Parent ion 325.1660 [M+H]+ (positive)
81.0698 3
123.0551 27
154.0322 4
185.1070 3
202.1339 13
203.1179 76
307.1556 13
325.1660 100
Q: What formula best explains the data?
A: C18H20N4O2
Q: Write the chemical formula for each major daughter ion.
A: 307.1556 C18H19N4O+; 203.1179 C12H15N2O+; 202.1339 C12H16N3+; 123.0551 C6H7N2O+; 81.0698 C6H9+
Q: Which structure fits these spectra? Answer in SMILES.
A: c1cccc(C(=O)NC2CCCCC2NC(=O)c2ccccn2)n1
Q: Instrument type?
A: Orbitrap ID-X
Q: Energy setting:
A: NCE 20%
